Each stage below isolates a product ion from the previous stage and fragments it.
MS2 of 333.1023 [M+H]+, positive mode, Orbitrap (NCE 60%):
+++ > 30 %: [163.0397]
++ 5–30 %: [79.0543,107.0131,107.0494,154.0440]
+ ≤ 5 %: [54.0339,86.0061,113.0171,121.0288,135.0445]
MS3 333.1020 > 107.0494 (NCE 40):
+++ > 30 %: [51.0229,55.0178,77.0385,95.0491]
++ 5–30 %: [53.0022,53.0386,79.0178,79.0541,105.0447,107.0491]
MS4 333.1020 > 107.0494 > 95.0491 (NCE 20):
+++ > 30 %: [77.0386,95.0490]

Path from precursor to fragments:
C15H17N4O3S+ -(C8H10N4O2S)-> C7H7O+ -(C)-> C6H7O+
Elemental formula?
C15H16N4O3S
Structure, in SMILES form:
Cc1nnc(N2CC(NC(=O)c3cccc4c3OCCO4)C2)s1
